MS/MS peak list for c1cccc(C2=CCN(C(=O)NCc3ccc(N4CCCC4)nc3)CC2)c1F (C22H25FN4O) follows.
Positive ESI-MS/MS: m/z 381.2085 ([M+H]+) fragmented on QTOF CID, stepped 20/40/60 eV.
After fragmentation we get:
381.2100;860 <C22H26FN4O+>
204.1138;999 <C11H14N3O+>
202.0985;165 <C11H12N3O+>
162.0671;226 <C8H8N3O+>
161.1083;71
CCS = 194.2
